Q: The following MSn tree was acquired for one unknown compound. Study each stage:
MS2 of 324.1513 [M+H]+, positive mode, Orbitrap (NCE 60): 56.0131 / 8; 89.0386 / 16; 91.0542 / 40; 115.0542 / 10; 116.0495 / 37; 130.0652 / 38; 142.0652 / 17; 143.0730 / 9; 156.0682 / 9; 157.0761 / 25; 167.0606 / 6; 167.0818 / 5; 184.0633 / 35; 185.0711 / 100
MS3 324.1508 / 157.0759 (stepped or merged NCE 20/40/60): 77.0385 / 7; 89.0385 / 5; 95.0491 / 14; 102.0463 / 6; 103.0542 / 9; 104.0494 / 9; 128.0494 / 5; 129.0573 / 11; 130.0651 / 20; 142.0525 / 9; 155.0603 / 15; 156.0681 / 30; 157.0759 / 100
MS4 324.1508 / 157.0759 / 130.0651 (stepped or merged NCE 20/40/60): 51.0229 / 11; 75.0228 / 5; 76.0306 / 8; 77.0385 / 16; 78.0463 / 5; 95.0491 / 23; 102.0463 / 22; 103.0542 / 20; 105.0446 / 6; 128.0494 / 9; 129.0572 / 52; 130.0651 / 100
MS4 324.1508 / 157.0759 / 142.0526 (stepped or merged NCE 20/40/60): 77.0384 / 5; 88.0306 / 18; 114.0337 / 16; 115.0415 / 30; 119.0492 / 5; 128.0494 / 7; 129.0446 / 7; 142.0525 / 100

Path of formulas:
C19H19FN3O+, minus C9H10FNO gives C10H9N2+, minus CHN gives C9H8N+
C19H19FN3O+, minus C9H10FNO gives C10H9N2+, minus CH3 gives C9H6N2+
Question: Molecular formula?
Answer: C19H18FN3O
Question: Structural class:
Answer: Organooxygen compounds / Ethers
Question: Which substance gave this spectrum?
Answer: 2-(2-fluorophenyl)-N-[3-(pyrimidin-2-yloxy)benzyl]ethanamine
Question: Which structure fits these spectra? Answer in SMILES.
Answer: c1(Oc2ncccn2)cccc(CNCCc2ccccc2F)c1
